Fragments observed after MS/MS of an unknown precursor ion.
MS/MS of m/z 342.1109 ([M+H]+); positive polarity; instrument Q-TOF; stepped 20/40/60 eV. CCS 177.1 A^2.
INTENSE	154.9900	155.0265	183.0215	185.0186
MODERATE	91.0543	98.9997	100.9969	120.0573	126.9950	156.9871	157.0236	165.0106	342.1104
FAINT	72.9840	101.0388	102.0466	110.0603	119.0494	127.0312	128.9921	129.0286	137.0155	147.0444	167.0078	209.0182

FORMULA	C16H20ClNO5
SMILES	c1(Cl)ccc(C(=O)N2CCC(COC)(C(=O)O)C2)c(OCC)c1
